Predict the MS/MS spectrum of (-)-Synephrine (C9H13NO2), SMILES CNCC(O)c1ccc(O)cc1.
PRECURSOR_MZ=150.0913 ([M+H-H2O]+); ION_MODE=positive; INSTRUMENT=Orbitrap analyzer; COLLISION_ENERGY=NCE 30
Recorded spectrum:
150.091	754	C9H12NO+
135.068	999	C8H9NO+
134.060	46	C8H8NO+
132.081	59	C9H10N+
121.065	187	C8H9O+
119.049	267	C8H7O+
117.057	91	C8H7N+
109.065	168	C7H9O+
108.057	38	C7H8O+
107.049	207	C7H7O+
105.070	41	C8H9+
103.054	35	C8H7+
93.070	65	C7H9+
91.054	886	C7H7+
81.070	41	C6H9+
57.057	101	C3H7N+
56.049	55	C3H6N+
42.034	156	C2H4N+
